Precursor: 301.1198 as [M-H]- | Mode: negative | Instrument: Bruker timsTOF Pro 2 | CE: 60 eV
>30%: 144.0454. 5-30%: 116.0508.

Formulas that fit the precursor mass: C16H18N2O4 (+1.4 ppm), C12H25F2O2PS (-3.4 ppm), C10H19N6O3P (+4.8 ppm), C13H22N2O4S (-9.8 ppm); 41 CHNOPSFCl formulas within 10 ppm
What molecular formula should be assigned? C16H18N2O4
Structure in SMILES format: CC(C)(CCC(=O)O)NC(=O)c1cc2ccccc2c(=O)[nH]1
